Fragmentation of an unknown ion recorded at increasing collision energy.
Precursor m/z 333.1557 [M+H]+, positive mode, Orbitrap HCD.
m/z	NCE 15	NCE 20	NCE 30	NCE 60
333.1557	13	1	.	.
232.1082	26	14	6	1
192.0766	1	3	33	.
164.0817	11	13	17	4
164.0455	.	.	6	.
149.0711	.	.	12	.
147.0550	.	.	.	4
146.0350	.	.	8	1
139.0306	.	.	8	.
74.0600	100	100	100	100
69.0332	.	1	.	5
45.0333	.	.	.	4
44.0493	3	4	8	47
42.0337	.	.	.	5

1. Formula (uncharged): C16H20N4O4
2. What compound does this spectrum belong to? 2-amino-N-{4-[(5-cyclopropyl-1,2,4-oxadiazol-3-yl)methoxy]phenyl}-3-methoxypropanamide
3. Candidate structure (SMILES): COCC(N)C(=O)Nc1ccc(OCc2noc(C3CC3)n2)cc1
